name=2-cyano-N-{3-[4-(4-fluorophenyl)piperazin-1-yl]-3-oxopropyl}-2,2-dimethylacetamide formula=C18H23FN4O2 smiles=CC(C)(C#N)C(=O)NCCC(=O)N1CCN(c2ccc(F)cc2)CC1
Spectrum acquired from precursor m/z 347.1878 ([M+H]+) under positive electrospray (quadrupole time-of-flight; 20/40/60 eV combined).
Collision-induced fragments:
strong (>30%): 125.0713 138.0718 167.0821 181.1141 347.1887
medium (5-30%): 68.0499 70.0655 136.0559 139.0796 235.1251
weak (<5%): 82.0655 179.0981
CCS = 175.9
